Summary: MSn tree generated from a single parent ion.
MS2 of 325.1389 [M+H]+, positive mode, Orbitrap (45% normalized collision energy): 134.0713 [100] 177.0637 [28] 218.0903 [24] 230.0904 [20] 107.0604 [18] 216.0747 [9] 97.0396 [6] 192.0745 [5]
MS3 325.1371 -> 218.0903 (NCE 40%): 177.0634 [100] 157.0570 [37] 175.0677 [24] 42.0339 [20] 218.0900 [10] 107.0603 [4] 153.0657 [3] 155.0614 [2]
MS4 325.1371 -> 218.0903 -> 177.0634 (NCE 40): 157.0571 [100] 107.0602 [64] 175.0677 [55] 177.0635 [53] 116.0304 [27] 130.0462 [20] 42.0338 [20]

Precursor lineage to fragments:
C14H16F3N6+ -(C5H5N3)-> C9H11F3N3+ -(C2H3N)-> C7H8F3N2+
{"formula": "C14H15F3N6", "smiles": "Cc1nc(N(C)C2CN(c3cnccn3)C2)cc(C(F)(F)F)n1"}
